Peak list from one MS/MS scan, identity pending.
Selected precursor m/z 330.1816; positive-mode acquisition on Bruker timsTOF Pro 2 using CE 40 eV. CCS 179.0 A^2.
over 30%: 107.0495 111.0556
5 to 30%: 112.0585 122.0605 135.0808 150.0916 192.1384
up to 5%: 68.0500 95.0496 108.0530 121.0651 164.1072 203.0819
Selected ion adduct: [M+H]+
Formula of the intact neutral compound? C18H23N3O3
Contained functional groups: amide; methoxy; benzene ring; pyrimidine
Structure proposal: CCOc1ccc(CN(C(=O)c2ccnc(OC)n2)C(C)C)cc1
